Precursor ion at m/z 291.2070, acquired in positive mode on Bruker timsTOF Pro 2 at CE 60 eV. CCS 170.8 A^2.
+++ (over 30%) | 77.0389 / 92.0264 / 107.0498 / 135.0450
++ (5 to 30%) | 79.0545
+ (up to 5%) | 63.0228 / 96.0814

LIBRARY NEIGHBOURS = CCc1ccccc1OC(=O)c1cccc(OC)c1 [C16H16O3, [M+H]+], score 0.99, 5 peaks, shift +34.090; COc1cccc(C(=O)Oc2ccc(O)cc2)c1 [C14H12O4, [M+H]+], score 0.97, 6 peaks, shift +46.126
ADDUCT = [M+H]+
FORMULA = C17H26N2O2
FRAGMENTS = 135.0450 C8H7O2+, 107.0498 C7H7O+, 92.0264 C6H4O+, 79.0545 C6H7+, 77.0389 C6H5+
DIAGNOSTIC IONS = 135.0450 = methylenedioxybenzyl or methoxybenzoyl; 77.0389 = phenyl
SMILES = COc1ccc(C(=O)NCC2CCCN(C(C)C)C2)cc1
NAME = 4-methoxy-N-{[1-(propan-2-yl)piperidin-3-yl]methyl}benzamide
